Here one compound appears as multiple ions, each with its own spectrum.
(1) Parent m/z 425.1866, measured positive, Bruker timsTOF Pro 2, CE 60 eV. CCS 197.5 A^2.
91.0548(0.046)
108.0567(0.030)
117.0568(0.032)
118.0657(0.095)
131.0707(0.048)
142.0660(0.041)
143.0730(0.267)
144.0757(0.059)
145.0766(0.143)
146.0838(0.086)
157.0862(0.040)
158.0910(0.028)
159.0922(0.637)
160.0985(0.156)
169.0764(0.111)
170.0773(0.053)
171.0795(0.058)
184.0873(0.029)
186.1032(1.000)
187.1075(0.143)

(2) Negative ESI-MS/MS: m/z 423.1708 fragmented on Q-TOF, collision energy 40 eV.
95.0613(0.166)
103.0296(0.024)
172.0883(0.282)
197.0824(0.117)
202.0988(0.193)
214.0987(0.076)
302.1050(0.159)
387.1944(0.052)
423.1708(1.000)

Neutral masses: 424.1793 from 425.1866 as [M+H]+, 424.1781 from 423.1708 as [M-H]-.
FORMULA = C22H25ClN6O
FRAGMENTS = from the [M+H]+ precursor, 186.1032 C11H12N3+, 169.0764 C11H9N2+, 159.0922 C10H11N2+
SMILES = c1(C(=O)N2CCCCC2)cnc(NCc2ccc(-n3nc(C)cc3C)nc2)c(Cl)c1
